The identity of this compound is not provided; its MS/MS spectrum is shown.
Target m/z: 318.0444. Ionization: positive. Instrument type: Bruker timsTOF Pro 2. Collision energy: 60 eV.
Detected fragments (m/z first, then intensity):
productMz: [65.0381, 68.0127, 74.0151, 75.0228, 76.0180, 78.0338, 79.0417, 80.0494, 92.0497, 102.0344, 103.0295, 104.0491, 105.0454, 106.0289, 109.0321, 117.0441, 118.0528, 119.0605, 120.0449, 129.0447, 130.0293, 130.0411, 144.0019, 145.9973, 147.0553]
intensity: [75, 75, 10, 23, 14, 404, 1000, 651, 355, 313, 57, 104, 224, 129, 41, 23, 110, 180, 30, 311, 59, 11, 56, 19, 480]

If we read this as [M+H]+, the neutral should be 318.0444 - 1.0073 = 317.0371 Da.
66 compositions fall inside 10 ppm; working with C15H9ClFN3O2 (+1.2 ppm; RDBE 12).
Here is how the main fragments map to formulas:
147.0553 C8H7N2O+, loss of C7H3ClFNO
129.0447 C8H5N2+, loss of C7H5ClFNO2
119.0605 C7H7N2+, loss of C8H3ClFNO2
118.0528 C7H6N2+, loss of C8H4ClFNO2
92.0497 C6H6N+, loss of C9H4ClFN2O2
80.0494 C5H6N+, loss of C10H4ClFN2O2
79.0417 C5H5N+, loss of C10H5ClFN2O2
78.0338 C5H4N+, loss of C10H6ClFN2O2
68.0127 C3H2NO+, loss of C12H8ClFN2O
The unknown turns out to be N-(3-chloro-4-fluorophenyl)-5-(pyridin-3-yl)-1,2-oxazole-3-carboxamide; its formula is C15H9ClFN3O2 and its SMILES is O=C(Nc1ccc(F)c(Cl)c1)c1cc(-c2cccnc2)on1.
